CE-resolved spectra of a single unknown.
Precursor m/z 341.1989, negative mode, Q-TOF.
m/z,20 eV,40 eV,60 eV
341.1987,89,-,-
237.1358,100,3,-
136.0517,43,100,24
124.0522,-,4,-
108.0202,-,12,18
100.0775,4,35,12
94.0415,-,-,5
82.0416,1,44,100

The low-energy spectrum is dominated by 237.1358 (C11H17N4O2-), the high-energy spectrum by 82.0416 (C3H4N3-).
Adduct: [M-H]-
Fragments: 237.1358 C11H17N4O2-; 136.0517 C6H6N3O-; 108.0202 C4H2N3O-; 100.0775 C5H10NO-; 82.0416 C3H4N3-
Formula: C19H26N4O2
Smiles: CC(C)(C)C(=O)NCCC(=O)Nc1ccnn1CCc1ccccc1
